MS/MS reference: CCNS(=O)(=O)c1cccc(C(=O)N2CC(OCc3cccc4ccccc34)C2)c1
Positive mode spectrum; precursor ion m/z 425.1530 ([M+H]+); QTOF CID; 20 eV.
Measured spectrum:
| m/z | rel. int. |
|---|---|
| 141.0704 | 999 |
| 425.1539 | 69 |
| 212.0383 | 60 |
| 167.0862 | 40 |
| 179.0870 | 26 |
Ion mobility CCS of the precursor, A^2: 198.4
